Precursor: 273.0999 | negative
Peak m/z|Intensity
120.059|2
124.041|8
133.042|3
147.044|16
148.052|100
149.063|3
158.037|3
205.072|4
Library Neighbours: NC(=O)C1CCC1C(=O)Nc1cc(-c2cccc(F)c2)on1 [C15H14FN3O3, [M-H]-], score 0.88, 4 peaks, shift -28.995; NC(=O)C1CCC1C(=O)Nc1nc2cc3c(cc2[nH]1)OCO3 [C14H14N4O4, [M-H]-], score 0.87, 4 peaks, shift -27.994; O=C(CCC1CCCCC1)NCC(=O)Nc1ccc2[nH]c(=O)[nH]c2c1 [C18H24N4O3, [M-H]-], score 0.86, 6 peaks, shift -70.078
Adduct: [M-H]-
Formula: C13H14N4O3
Smiles: O=C(CNC(=O)C1CC1)Nc1ccc2[nH]c(=O)[nH]c2c1
Name: 2-(cyclopropylformamido)-N-(2-oxo-2,3-dihydro-1H-1,3-benzodiazol-5-yl)acetamide
Instrument: Bruker timsTOF Pro 2
Collision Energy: 40 eV
Ccs: 169.8
